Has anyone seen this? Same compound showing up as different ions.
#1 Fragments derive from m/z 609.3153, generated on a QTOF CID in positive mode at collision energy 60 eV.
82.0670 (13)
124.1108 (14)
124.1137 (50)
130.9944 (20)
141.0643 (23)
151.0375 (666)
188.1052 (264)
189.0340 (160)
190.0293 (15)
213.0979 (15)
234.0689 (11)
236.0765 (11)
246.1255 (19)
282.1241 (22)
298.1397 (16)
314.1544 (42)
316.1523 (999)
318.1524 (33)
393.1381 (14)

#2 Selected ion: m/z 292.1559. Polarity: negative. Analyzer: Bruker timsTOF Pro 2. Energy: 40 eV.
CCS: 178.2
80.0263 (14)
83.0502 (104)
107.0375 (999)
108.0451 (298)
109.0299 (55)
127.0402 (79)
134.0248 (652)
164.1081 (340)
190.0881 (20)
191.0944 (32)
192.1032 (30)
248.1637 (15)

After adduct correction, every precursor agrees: 293.1630 from 609.3153 as [2M+Na]+; 293.1632 from 292.1559 as [M-H]-.
Give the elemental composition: C16H23NO4. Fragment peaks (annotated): from the [M-H]- precursor, 164.1081 C10H14NO-; 134.0248 C7H4NO2-; 108.0451 C6H6NO-; 107.0375 C6H5NO-; 83.0502 C5H7O-. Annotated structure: CCC(C)Oc1cccc(NC(=O)CC(C)(C)C(=O)O)c1.
